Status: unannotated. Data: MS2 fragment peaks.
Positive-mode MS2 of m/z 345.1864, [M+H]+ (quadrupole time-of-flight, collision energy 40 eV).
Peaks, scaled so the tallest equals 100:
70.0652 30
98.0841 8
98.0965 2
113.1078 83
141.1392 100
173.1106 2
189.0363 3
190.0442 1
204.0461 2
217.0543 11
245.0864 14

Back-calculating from [M+H]+, 345.1864 - 1.0073 yields a neutral mass of 344.1791 Da.
Within 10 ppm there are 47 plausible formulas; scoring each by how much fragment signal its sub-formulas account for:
C17H24N6S +2.3 ppm, 100%
C16H26ClFN4O +3.5 ppm, 99%
C19H25ClN4 +6.8 ppm, 100%
Both C17H24N6S and C19H25ClN4 account for the product ions equally. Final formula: C17H24N6S (+2.3 ppm, RDBE 9).
Formulas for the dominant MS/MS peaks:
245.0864 C12H13N4S+, loss of C5H12N2
217.0543 C10H9N4S+, loss of C7H16N2
141.1392 C8H17N2+, loss of C9H8N4S
113.1078 C6H13N2+, loss of C11H12N4S
98.0841 C5H10N2+, loss of C12H15N4S
70.0652 C4H8N+, loss of C13H17N5S
Annotation: c12nnc(SCCCN3CCN(C)CC3)n1c1ccccc1n2C, C17H24N6S
